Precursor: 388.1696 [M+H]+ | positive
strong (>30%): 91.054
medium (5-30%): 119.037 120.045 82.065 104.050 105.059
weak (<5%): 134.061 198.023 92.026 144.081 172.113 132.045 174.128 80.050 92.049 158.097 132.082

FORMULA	C20H25N3O3S
PRECURSOR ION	C20H26N3O3S+
FRAGMENTS	120.045 C7H6NO+, 119.037 C7H5NO+, 104.050 C7H6N+, 91.054 C7H7+, 82.065 C5H8N+
RDBE	10
GROUPS	amide; tertiary amine; aniline nitrogen; sulfonamide; benzene ring; piperidine
SMILES	CS(=O)(=O)Nc1ccccc1C(=O)NC1CCN(Cc2ccccc2)CC1
INSTRUMENT	Bruker timsTOF Pro 2
COLLISION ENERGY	60 eV
CCS	186.2
